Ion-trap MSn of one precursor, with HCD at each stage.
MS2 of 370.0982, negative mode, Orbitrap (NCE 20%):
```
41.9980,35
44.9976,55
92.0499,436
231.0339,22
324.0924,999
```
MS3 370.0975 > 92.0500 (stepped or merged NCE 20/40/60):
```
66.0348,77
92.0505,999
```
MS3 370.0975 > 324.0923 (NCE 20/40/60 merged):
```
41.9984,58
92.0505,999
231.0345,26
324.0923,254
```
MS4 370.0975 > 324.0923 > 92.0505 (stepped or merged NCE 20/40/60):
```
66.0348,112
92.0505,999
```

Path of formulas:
C17H16N5O3S- -(C11H10N4O3S)-> C6H6N-
C17H16N5O3S- -(CH2O2)-> C16H14N5OS- -(C10H8N4OS)-> C6H6N-
Adduct	[M+HCOO]-
Formula	C16H15N5OS
Smiles	c1cncc(CC(=O)NC2CN(c3ncnc4ccsc34)C2)c1
